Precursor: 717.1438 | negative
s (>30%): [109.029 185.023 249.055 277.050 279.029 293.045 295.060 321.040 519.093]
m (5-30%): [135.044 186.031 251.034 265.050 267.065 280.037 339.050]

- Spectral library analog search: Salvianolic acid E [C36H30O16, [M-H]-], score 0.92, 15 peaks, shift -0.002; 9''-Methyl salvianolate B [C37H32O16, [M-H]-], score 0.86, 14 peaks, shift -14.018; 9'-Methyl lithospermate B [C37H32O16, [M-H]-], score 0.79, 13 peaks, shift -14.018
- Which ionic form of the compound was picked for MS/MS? [M-H]-
- MolecularFormula: C36H30O16
- Product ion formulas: 321.040 C18H9O6-, 185.023 C11H5O3-, 109.029 C6H5O2-
- Identify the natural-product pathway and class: Shikimates and Phenylpropanoids; Lignans
- Top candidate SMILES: O(C(=O)C1c2c(C=CC(=O)OC(Cc3ccc(O)c(O)c3)C(=O)O)ccc(O)c2OC1c1ccc(O)c(O)c1)C(Cc1ccc(O)c(O)c1)C(=O)O
- Proposed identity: Salvianolic acid B
- Which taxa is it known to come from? Salvia miltiorrhiza, Salvia yunnanensis, Salvia chinensis, Lithospermum erythrorhizon, among others
- Instrument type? Orbitrap ID-X
- CE: merged NCE 15/20/60
